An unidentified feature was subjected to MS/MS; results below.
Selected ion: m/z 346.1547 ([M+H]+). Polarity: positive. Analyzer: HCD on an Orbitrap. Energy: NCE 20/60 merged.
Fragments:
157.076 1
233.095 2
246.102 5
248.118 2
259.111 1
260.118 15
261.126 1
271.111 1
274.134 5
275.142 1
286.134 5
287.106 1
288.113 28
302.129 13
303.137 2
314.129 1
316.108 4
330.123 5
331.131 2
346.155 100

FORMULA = C21H19N3O2
SMILES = CCc1c(-c2ccccc2)nc(N)c(C#N)c1-c1ccc(O)c(OC)c1
NAME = 2-amino-5-ethyl-4-(4-hydroxy-3-methoxyphenyl)-6-phenylnicotinonitrile
